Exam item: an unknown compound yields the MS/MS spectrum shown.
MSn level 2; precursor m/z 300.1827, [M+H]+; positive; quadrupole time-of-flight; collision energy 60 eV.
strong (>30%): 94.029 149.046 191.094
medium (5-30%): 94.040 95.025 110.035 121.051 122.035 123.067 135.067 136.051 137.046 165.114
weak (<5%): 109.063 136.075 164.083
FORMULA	C16H21N5O
SMILES	CC(C)n1cccc1C(=O)Nc1cncnc1N1CCCC1
